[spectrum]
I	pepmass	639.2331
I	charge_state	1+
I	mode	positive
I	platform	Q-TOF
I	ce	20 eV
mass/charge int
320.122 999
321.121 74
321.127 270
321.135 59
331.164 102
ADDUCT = [2M+H]+
NEUTRAL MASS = 319.1144
FORMULA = C13H16F3N3O3
